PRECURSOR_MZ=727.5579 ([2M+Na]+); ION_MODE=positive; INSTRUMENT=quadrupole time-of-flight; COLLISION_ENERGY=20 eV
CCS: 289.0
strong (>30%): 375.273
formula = C19H36N4O2
fragments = 375.273 C19H36N4NaO2+
